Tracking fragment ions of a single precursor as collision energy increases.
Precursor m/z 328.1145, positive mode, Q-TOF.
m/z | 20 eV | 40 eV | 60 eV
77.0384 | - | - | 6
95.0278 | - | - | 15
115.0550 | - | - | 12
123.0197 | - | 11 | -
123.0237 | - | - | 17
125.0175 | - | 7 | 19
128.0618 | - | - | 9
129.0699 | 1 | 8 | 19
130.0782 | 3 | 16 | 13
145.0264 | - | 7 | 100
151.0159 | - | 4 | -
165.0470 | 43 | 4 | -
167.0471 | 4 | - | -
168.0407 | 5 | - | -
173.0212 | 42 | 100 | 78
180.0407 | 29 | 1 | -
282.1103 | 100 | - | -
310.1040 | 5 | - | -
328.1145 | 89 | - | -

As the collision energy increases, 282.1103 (C15H15F3NO+) gives way to 145.0264 (C7H4F3+) as the dominant ion.
What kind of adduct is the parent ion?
[M+H]+
Which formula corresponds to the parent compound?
C16H16F3NO3
Compound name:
rac-(3aR,6aS)-1-[4-(difluoromethyl)-2-fluorobenzoyl]-octahydrocyclopenta[b]pyrrole-3a-carboxylic acid
In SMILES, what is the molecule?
O=C(c1ccc(C(F)F)cc1F)N1CCC2(C(=O)O)CCCC12
